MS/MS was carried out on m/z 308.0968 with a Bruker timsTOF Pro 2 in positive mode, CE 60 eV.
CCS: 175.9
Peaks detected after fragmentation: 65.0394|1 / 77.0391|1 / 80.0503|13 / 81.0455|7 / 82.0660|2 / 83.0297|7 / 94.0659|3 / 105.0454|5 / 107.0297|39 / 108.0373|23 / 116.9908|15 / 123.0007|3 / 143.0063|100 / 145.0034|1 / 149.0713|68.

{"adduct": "[M+H]+", "formula": "C15H15ClFN3O", "smiles": "Cn1nc(C(=O)NCc2ccc(F)c(Cl)c2)cc1C1CC1", "name": "N-[(3-chloro-4-fluorophenyl)methyl]-5-cyclopropyl-1-methyl-1H-pyrazole-3-carboxamide"}
